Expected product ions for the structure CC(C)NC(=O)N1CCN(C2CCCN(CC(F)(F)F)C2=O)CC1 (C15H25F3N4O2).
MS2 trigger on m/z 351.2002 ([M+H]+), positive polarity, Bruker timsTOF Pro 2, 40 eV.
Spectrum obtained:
87.0929 : 3 = C4H11N2+, 139.1239 : 9 = C8H15N2+, 152.0690 : 100 = C6H9F3N+, 193.0956 : 2 = C8H12F3N2+, 223.1064 : 10 = C9H14F3N2O+, 250.1173 : 3 = C10H15F3N3O+, 266.1480 : 68 = C11H19F3N3O+, 292.1273 : 3 = C12H17F3N3O2+
Ion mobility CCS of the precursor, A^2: 182.7
